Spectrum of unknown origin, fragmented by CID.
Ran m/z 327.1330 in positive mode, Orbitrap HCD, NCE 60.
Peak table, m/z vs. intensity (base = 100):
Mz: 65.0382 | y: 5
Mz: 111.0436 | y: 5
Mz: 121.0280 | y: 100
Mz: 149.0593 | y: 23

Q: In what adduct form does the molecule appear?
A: [M+H]+
Q: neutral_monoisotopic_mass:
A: 326.1267
Q: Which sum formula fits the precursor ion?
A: C18H19N2O4+
Q: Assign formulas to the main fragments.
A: 149.0593 C9H9O2+; 121.0280 C7H5O2+; 65.0382 C5H5+
Q: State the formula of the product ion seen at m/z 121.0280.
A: C7H5O2+
Q: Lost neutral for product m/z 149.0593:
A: C9H10N2O2
Q: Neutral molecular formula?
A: C18H18N2O4
Q: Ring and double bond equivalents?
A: 11
Q: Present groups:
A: amide; imide; benzene ring
Q: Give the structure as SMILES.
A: CCOc1ccc(C(=O)NN2C(=O)C3C4C=CC(C4)C3C2=O)cc1
